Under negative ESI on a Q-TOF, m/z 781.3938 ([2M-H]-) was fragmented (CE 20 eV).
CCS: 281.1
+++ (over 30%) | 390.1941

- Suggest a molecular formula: C22H25N5O2
- Determine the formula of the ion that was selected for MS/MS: C44H49N10O4-
